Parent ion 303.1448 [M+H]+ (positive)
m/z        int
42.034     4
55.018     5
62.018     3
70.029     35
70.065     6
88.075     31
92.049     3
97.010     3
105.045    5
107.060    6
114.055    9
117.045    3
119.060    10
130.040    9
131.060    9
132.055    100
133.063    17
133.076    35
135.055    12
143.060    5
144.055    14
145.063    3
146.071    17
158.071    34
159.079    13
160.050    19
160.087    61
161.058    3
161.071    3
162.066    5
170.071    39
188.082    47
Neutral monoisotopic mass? 302.1379
Formulas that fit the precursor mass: C11H23FO8 (-0.6 ppm), C15H18N4O3 (-1.2 ppm), C14H26Cl2F2 (-1.5 ppm), C9H19N8O2P (+2.2 ppm); 18 CHNOPSFCl formulas within 5 ppm
Best-fit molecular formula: C15H18N4O3
Can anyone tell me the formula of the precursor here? C15H19N4O3+
Main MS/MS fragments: 188.082 C10H10N3O+; 170.071 C10H8N3+; 160.087 C9H10N3+; 133.076 C8H9N2+; 132.055 C7H6N3+
Connectivity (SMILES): N#Cc1ccncc1N1CCOC(C(=O)N2CCOCC2)C1
MS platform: Orbitrap ID-X
Energy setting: 60% (normalized)
